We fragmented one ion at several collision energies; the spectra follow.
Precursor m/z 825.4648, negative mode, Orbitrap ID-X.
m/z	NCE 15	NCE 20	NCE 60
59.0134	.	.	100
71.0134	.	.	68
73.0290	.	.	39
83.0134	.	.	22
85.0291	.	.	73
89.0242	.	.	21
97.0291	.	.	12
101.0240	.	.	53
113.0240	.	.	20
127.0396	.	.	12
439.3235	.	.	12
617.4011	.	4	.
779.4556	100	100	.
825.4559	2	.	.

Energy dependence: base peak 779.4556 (C42H67O13-) at low CE -> 59.0134 (C2H3O2-) at high CE.
{"adduct": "[M+HCOO]-", "fragments": "779.4556 C42H67O13-; 127.0396 C6H7O3-; 113.0240 C5H5O3-; 101.0240 C4H5O3-; 97.0291 C5H5O2-; 89.0242 C3H5O3-; 85.0291 C4H5O2-; 83.0134 C4H3O2-", "formula": "C42H68O13", "smiles": "CC1OC(OC2CCC3(C)C(CCC4(C)C3C=CC35OCC6(CCC(C)(C)CC63)C(O)CC45C)C2(C)CO)C(O)C(OC2OC(CO)C(O)C(O)C2O)C1O"}
